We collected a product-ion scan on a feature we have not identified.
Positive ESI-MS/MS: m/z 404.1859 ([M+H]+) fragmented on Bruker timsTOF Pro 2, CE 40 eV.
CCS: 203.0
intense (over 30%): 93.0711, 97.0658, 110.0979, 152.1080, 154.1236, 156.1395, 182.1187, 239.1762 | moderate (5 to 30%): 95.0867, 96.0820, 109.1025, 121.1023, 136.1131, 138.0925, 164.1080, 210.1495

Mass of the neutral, [M+H]+ basis: 404.1859 - 1.0073 = 403.1786 Da
98 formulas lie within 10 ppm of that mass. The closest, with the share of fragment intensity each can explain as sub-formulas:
C17H27ClFN5O3 -0.1 ppm, 100%
C18H25N7O2S -1.0 ppm, 100%
C15H23F2N7O4 +1.6 ppm, 100%
C20H26ClN5O2 +2.8 ppm, 100%
C19H26N5O3P +3.2 ppm, 100%
In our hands C20H26ClN5O2 and C18H25N7O2S covered the product ions equally; we went with C20H26ClN5O2 (+2.8 ppm, RDBE 10).
Top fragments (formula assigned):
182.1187 C10H16NO2+, loss of C10H11ClN4
156.1395 C9H18NO+, loss of C11H9ClN4O
154.1236 C9H16NO+, loss of C11H11ClN4O
152.1080 C9H14NO+, loss of C11H13ClN4O
138.0925 C8H12NO+, loss of C12H15ClN4O
136.1131 C9H14N+, loss of C11H13ClN4O2
110.0979 C7H12N+, loss of C13H15ClN4O2
97.0658 C6H9O+, loss of C14H18ClN5O
93.0711 C7H9+, loss of C13H18ClN5O2
Structural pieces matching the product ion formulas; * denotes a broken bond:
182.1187 *C(=O)N1CCCC2(CCOCC2)C1
156.1395 *N1CCCC2(CCOCC2)C1
154.1236 *N1CCCC2(CCOCC2)C1
152.1080 *N1CCCC2(CCOCC2)C1
The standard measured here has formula C20H26ClN5O2 and structure c1(-c2nnn(C(CC)C(=O)N3CCCC4(CCOCC4)C3)n2)ccc(Cl)cc1.
